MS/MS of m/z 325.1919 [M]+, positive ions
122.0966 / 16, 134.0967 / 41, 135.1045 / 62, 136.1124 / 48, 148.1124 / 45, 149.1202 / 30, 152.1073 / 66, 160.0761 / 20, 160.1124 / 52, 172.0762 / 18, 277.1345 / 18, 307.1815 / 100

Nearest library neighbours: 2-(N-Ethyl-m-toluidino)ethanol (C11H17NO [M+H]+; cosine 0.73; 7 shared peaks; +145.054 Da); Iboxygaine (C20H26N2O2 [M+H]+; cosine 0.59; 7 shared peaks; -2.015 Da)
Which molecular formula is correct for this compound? C20H25N2O2+
Which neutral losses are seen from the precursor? H2O (water) to 307.1815
So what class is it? Alkaloids and derivatives > Macroline alkaloids
Structure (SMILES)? CC=C1C[N+]2(C)C3CC1C(CO)C2Cc1c3[nH]c2ccc(O)cc12
Title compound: Spegatrine
Which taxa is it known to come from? Rauvolfia sprucei, Rauvolfia sellowii
Instrument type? Orbitrap ID-X
Which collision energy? NCE 45
